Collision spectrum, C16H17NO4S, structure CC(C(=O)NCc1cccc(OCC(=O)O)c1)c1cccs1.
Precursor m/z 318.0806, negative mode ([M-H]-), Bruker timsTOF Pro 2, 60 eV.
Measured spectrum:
Mass	Abund
93.035	174
96.005	275
106.043	1000
109.012	32
111.027	55
118.029	52
120.045	371
121.053	23
122.061	148
148.040	264
173.048	51
211.067	23
Collision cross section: 172.4
